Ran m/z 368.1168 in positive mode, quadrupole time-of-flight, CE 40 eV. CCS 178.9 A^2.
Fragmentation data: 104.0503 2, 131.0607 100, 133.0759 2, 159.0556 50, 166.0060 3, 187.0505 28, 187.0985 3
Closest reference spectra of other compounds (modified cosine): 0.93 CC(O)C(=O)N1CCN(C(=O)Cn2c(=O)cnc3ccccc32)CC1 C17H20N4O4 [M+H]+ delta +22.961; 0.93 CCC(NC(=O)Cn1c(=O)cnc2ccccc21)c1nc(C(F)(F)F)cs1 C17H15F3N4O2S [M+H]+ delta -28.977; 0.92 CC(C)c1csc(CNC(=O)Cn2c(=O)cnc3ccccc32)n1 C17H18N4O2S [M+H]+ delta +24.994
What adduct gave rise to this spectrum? [M+H]+
Formula: C20H18ClN3O2
Which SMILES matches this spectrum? O=C(Cn1c(=O)cnc2ccccc21)N1CCCCc2cc(Cl)ccc21
Give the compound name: 1-[2-(7-chloro-2,3,4,5-tetrahydro-1H-1-benzazepin-1-yl)-2-oxoethyl]-1,2-dihydroquinoxalin-2-one
